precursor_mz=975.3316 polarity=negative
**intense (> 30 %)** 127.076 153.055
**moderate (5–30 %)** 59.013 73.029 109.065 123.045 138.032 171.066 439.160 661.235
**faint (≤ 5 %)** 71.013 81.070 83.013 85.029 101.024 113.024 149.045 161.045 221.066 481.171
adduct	[M+HCOO]-
formula	C42H58O23
diagnostic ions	113.024 = hexuronic-acid or hexose ring fragment, 59.013 = acetate or sugar cross-ring ion
name	Gymnoside III
smiles	CC(=O)OCC1OC(OC(CC(=O)OCc2ccc(OC3OC(CO)C(O)C(O)C3O)cc2)(CC(C)C)C(=O)OCc2ccc(OC3OC(CO)C(O)C(O)C3O)cc2)C(O)C(O)C1O
main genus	Gymnadenia
instrument	Orbitrap ID-X
collision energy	merged NCE 15/20/60
